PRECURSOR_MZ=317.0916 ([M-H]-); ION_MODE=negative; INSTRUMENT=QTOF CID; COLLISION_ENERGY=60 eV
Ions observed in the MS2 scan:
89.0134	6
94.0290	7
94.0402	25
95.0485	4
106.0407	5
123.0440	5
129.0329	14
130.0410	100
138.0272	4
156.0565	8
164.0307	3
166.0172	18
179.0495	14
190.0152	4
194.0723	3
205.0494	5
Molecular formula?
C14H15ClN6O
What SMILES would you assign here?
COC1CN(c2ncc(Cl)c(C)c2C#N)CC1c1c[nH]nn1
What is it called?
5-chloro-2-[(3S,4S)-3-methoxy-4-(1H-1,2,3-triazol-4-yl)pyrrolidin-1-yl]-4-methylpyridine-3-carbonitrile
